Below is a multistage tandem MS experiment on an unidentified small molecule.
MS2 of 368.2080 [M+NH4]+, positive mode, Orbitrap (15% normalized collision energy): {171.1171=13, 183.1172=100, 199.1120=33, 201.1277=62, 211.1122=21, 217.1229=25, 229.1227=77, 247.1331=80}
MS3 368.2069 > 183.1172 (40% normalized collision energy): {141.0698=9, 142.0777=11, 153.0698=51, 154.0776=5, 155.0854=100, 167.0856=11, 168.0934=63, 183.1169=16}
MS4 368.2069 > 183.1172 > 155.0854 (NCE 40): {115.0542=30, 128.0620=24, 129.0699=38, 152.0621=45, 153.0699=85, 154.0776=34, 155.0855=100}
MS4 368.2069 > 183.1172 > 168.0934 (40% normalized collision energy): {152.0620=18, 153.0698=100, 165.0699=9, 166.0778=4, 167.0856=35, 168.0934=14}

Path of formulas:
C19H30NO6+ -(C5H15NO6)-> C14H15+ -(C2H4)-> C12H11+
C19H30NO6+ -(C5H15NO6)-> C14H15+ -(CH3)-> C13H12+
{"formula": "C19H26O6", "class": "Prenol lipids / Terpene lactones", "smiles": "C1CCC(CO)=CC2OC(=O)C(=C)C2C(OC(=O)C(=C)C)CC1CO", "reported_from": "Sigesbeckia orientalis, Parkinsonia aculeata"}
